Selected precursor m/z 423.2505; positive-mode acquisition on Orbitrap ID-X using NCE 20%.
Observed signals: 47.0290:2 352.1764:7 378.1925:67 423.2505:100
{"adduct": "[M+H]+", "candidate_formulas": "C25H33F3O2 (-0.1 ppm), C15H32ClFN10O (-0.2 ppm), C23H30N6O2 (+0.5 ppm); 37 CHNOPSFCl formulas within 5 ppm", "formula": "C23H30N6O2", "fragments": "378.1925 C21H24N5O2+, 352.1764 C19H22N5O2+", "rdbe": "12", "groups": "methoxy, tertiary amine, benzene ring, pyrimidine", "smiles": "COc1ccc(Cc2nc3c4c(C)c(C)n(CCCN(C)C)c4ncn3n2)cc1OC"}
